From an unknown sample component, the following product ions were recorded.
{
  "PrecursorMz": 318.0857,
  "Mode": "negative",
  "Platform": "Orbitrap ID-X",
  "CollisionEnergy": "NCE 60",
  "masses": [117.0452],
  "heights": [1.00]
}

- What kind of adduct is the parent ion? [M-H]-
- Exact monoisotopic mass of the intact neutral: 319.0932
- What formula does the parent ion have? C16H11F3N3O-
- What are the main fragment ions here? 117.0452 C7H5N2-
- Determine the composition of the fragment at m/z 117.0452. C7H5N2-
- The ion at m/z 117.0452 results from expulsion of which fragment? C9H6F3NO
- Which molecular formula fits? C16H12F3N3O
- double_bond_equivalents: 11
- What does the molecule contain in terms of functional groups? amide, benzene ring, pyridine, trifluoromethyl
- SMILES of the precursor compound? O=C(NCc1cccc(C(F)(F)F)c1)c1c[nH]c2ncccc12
- Identify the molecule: N-{[3-(TRIFLUOROMETHYL)PHENYL]METHYL}-1H-PYRROLO[2,3-B]PYRIDINE-3-CARBOXAMIDE
